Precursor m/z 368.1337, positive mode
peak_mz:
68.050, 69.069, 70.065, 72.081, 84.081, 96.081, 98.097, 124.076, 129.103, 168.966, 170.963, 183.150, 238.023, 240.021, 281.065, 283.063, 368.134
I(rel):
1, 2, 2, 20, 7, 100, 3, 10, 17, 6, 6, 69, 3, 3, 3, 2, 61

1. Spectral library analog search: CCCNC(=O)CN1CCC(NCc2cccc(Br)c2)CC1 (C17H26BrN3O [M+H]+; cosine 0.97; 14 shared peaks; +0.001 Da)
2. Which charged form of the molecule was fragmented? [M+H]+
3. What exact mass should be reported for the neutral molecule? 367.1259
4. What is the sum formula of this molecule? C17H26BrN3O
5. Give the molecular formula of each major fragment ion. 183.150 C10H19N2O+; 129.103 C6H13N2O+; 124.076 C7H10NO+; 96.081 C6H10N+; 72.081 C4H10N+
6. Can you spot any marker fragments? 84.081 = tetrahydropyridinium (piperidine type)
7. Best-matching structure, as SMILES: C(=O)(CN1CCC(NCc2ccccc2Br)CC1)NCCC
8. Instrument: Bruker timsTOF Pro 2
9. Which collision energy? 20/40/60 eV combined
10. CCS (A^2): 178.9
